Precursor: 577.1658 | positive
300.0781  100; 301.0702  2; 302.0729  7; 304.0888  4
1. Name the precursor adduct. [2M+Na]+
2. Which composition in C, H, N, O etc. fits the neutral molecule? C13H15N3O2S
3. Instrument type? Bruker timsTOF Pro 2
4. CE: 40 eV
5. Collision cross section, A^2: 224.7
